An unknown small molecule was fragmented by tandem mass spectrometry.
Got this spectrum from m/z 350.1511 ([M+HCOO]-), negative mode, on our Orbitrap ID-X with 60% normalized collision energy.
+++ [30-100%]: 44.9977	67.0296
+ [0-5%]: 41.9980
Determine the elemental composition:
C19H19N3O
Output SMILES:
O=C(NCCCn1ccnc1)c1ccc(-c2ccccc2)cc1
